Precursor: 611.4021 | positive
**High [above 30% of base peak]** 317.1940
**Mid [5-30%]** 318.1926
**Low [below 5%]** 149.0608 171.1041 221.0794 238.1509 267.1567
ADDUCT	[2M+Na]+
FORMULA	C15H26N4O2
PRECURSOR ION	C30H52N8NaO4+
SMILES	CNC(=O)C1(COC)CCCN1Cc1ccn(C(C)C)n1
INSTRUMENT	Bruker timsTOF Pro 2
COLLISION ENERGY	stepped 20/40/60 eV
